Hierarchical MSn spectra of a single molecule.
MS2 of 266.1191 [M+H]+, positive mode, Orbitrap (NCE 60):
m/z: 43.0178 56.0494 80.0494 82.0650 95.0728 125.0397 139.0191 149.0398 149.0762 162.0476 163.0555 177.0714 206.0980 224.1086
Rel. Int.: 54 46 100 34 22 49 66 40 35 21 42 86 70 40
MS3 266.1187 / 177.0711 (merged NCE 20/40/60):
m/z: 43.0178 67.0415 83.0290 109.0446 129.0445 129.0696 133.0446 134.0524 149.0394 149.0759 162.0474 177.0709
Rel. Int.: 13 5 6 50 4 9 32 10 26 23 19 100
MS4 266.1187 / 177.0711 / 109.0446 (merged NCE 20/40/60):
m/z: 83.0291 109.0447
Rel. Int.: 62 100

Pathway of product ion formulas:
C14H17FNO3+, minus C3H7NO2 gives C11H10FO+, minus C4H4O gives C7H6F+
Q: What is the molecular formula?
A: C14H16FNO3
Q: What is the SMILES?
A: CC(=O)N1CCC(C(=O)c2cc(F)ccc2O)CC1
